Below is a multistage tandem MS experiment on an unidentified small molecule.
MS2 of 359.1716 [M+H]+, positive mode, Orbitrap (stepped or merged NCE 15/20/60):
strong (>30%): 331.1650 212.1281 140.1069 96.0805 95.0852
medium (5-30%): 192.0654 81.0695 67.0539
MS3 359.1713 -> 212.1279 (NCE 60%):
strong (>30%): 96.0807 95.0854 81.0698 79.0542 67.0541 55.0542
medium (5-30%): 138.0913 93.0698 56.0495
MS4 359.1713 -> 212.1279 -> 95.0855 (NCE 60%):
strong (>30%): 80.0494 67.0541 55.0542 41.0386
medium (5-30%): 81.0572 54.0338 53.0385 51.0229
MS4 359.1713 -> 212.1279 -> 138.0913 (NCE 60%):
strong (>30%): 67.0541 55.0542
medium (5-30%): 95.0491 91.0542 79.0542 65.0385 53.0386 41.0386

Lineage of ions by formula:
C18H23N4O4+ -(C7H5N3O)-> C11H18NO3+ -(C4H7NO3)-> C7H11+
C18H23N4O4+ -(C7H5N3O)-> C11H18NO3+ -(C3H6O2)-> C8H12NO+
1. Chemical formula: C18H22N4O4
2. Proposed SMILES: c1ccc2c(=O)n(CCC(=O)N3CCCC(CCC(=O)O)C3)nnc2c1
